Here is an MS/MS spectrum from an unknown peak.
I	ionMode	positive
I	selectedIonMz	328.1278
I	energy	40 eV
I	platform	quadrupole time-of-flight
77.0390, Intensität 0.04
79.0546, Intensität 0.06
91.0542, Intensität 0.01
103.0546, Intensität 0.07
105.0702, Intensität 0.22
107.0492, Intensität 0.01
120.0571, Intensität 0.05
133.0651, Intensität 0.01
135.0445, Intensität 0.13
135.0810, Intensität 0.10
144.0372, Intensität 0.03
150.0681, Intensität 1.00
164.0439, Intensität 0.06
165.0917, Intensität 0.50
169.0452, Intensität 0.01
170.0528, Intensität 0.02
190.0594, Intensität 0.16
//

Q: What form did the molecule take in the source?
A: [M+H]+
Q: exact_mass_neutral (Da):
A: 327.1195
Q: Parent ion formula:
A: C15H17F3N3O2+
Q: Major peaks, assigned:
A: 190.0594 C7H7F3N3+; 165.0917 C10H13O2+; 164.0439 C5H5F3N3+; 135.0810 C9H11O+; 135.0445 C8H7O2+; 105.0702 C8H9+; 103.0546 C8H7+; 79.0546 C6H7+
Q: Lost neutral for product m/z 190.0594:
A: C8H10O2
Q: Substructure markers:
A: 77.0390 = phenyl
Q: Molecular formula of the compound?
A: C15H16F3N3O2
Q: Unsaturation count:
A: 8
Q: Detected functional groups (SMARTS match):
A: methoxy; benzene ring; pyrimidine; trifluoromethyl
Q: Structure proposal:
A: COc1ccc(OC)c(C(C)Nc2nccc(C(F)(F)F)n2)c1
